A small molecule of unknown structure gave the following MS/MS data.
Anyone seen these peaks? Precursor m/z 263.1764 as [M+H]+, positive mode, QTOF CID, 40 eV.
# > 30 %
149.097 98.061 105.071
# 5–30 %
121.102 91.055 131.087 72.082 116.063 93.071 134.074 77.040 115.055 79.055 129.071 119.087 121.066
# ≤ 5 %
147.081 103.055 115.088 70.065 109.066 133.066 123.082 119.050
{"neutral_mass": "262.1681", "precursor_ion": "C15H23N2O2+", "fragments": "149.097 C10H13O+; 121.102 C9H13+; 105.071 C8H9+; 98.061 C5H8NO+; 91.055 C7H7+", "diagnostic_ions": "91.055 = benzyl/tropylium; 77.040 = phenyl", "formula": "C15H22N2O2", "rdbe": "6", "groups": "phenol; urea; benzene ring; pyrrolidine", "smiles": "C(Cc1cc(C)c(O)c(C)c1)NC(=O)N1CCCC1"}
